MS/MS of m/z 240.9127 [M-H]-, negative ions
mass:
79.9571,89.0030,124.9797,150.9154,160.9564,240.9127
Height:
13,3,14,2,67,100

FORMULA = C6H4Cl2O4S
DIAGNOSTIC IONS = 79.9571 = SO3 radical anion
CLASS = Benzenesulfonic acids and derivatives
SMILES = O=S(=O)(O)c1cc(Cl)cc(Cl)c1O
INSTRUMENT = Orbitrap ID-X
COLLISION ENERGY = merged NCE 20/45/60
